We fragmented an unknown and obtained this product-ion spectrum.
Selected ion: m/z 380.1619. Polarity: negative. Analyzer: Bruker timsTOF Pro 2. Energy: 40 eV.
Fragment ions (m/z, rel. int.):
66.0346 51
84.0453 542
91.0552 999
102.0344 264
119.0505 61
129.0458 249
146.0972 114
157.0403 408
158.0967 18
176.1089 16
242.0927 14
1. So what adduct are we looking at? [M+HCOO]-
2. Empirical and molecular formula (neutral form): C20H21N3O2
3. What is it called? 2-benzyl-N-[(3-cyanophenyl)methyl]morpholine-4-carboxamide
4. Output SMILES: N#Cc1cccc(CNC(=O)N2CCOC(Cc3ccccc3)C2)c1
